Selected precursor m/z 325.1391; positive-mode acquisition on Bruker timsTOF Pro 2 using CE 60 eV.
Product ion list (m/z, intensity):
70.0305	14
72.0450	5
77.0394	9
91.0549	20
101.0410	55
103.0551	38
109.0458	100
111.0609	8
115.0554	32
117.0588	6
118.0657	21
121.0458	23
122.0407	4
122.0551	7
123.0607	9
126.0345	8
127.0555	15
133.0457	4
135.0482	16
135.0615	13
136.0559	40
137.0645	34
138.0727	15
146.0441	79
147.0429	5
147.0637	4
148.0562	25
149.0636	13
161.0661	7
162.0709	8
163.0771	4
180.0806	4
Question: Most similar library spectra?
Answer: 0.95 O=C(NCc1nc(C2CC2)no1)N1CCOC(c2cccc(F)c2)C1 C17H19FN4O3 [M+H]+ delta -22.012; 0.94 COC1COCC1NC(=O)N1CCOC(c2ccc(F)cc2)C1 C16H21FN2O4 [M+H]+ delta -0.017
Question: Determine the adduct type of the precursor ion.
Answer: [M+H]+
Question: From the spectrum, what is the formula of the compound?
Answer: C16H21FN2O2S
Question: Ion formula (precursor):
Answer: C16H22FN2O2S+
Question: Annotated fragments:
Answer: 148.0562 C9H7FN+; 136.0559 C8H7FN+; 121.0458 C8H6F+; 109.0458 C7H6F+; 101.0410 C5H9S+
Question: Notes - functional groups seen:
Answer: urea, thioether, benzene ring, morpholine, aryl fluoride
Question: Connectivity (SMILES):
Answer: O=C(NC1CCSCC1)N1CCOC(c2cccc(F)c2)C1
